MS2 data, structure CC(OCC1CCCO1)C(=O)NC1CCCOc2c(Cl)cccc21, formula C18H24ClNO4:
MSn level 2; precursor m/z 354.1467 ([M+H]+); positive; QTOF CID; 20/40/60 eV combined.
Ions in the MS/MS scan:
ProductMz	Abund	ion
67.0545	46	C5H7+
85.0650	371	C5H9O+
91.0546	32	C7H7+
115.0547	82	C9H7+
116.0613	43	C9H8+
117.0701	199	C9H9+
125.0156	230	C7H6Cl+
127.0544	59	C10H7+
129.0914	426	C7H13O2+
131.0495	191	C9H7O+
141.0107	111	C7H6ClO+
145.0652	398	C10H9O+
146.0729	834
153.0466	39	C9H10Cl+
174.1132	529	C8H16NO3+
181.0420	999	C10H10ClO+
354.1470	63	C18H25ClNO4+
CCS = 183.5
